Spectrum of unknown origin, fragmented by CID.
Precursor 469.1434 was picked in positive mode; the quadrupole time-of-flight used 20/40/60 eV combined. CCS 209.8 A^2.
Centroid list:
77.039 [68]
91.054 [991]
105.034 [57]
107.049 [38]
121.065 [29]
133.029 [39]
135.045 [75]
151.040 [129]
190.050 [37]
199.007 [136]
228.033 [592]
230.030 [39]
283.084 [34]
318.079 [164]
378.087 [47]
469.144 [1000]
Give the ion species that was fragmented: [M+H]+. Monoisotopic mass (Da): 468.1355. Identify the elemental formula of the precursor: C24H25N2O6S+. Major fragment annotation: 318.079 C16H16NO4S+; 228.033 C9H10NO4S+; 199.007 C8H7O4S+; 135.045 C8H7O2+; 91.054 C7H7+. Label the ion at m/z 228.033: C9H10NO4S+. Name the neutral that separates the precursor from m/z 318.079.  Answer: C8H9NO2. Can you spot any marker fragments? 135.045 = methylenedioxybenzyl or methoxybenzoyl, 105.034 = benzoyl, 91.054 = benzyl/tropylium, 77.039 = phenyl. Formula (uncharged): C24H24N2O6S. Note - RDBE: 14. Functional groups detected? amide; methoxy; sulfonamide; benzene ring. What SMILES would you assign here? COc1ccc(C(=O)Nc2ccc3c(c2)OCCO3)cc1S(=O)(=O)N(C)Cc1ccccc1.
